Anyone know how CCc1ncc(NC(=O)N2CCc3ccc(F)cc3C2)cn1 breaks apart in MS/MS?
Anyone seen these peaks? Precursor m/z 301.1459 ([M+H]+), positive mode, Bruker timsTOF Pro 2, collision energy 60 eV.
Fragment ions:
+++ over 30%: 135.043 [C6H5N3O+] / 150.067 [C7H8N3O+] / 95.061 [C5H7N2+] / 80.037 [C4H4N2+]
++ 5 to 30%: 122.072 [C6H8N3+] / 123.057 / 107.048 / 134.037 [C6H4N3O+]
CCS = 177.5
